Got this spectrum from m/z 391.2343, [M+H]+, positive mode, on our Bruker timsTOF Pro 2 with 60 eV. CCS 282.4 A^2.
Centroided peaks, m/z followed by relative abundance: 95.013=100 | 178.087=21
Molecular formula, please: C20H30N4O4
Proposed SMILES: CC(C)NC(=O)CN1CCN(C(=O)C2CCCCN2C(=O)c2ccco2)CC1
